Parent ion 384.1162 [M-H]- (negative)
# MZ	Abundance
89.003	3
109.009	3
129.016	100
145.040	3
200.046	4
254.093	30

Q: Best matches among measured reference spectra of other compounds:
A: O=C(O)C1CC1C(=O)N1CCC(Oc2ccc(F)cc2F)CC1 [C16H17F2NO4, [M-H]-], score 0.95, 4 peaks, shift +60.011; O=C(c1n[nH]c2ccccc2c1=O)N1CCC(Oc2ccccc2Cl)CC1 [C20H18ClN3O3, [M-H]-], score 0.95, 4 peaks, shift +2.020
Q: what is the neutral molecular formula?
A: C20H17F2N3O3
Q: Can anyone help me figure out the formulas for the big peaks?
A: 254.093 C14H12N3O2-, 200.046 C10H6N3O2-, 129.016 C6H3F2O-
Q: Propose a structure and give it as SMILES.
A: O=C(c1n[nH]c2ccccc2c1=O)N1CCC(Oc2ccc(F)cc2F)CC1
Q: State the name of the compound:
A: 3-[4-(2,4-difluorophenoxy)piperidine-1-carbonyl]-1,4-dihydrocinnolin-4-one
Q: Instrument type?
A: Bruker timsTOF Pro 2
Q: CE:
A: 40 eV
Q: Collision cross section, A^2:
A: 191.7
